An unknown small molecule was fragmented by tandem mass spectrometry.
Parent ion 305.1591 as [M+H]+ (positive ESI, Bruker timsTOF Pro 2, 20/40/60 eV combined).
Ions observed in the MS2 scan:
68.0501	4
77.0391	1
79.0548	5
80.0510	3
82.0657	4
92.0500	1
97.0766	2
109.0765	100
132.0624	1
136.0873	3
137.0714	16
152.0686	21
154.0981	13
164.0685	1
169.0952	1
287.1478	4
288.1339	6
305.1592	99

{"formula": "C13H19F3N4O", "smiles": "C1(N)CCC(C(F)(F)F)N(C(=O)Cn2nc(C)cc2C)C1"}
